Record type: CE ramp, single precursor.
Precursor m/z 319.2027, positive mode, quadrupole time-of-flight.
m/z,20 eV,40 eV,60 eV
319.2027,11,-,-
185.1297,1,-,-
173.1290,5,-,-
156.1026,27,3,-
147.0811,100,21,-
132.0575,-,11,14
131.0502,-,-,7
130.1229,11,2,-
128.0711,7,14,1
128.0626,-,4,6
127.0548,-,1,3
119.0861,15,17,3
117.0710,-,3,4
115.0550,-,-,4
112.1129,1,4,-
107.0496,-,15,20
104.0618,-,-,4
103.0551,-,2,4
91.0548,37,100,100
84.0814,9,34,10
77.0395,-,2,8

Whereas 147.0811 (C10H11O+) is the most intense fragment under gentle conditions, 91.0548 (C7H7+) prevails under harsh ones.
1. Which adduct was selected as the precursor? [M+H]+
2. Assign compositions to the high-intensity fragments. 156.1026 C8H14NO2+; 147.0811 C10H11O+; 132.0575 C9H8O+; 130.1229 C7H16NO+; 128.0711 C6H10NO2+; 119.0861 C9H11+; 107.0496 C7H7O+; 91.0548 C7H7+
3. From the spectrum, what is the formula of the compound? C18H26N2O3
4. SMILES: C=CCOc1ccccc1CNC(=O)N1CCC(OCC)CC1
